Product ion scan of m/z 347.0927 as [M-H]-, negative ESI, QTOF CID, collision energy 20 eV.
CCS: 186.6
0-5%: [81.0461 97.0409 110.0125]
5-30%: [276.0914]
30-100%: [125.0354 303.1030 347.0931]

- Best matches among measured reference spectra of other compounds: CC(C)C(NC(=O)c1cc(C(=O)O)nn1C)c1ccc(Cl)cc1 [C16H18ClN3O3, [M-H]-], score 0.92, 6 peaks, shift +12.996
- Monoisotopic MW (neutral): 348.0989
- What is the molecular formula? C16H17ClN4O3
- Which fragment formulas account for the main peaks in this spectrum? 303.1030 C15H16ClN4O-, 125.0354 C5H5N2O2-, 97.0409 C4H5N2O-
- Detected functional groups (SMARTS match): carboxylic acid, amide, aniline nitrogen, benzene ring, pyrrolidine, pyrazole, aryl chloride
- What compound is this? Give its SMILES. Cn1nc(C(=O)O)cc1C(=O)NC1CCN(c2cccc(Cl)c2)C1
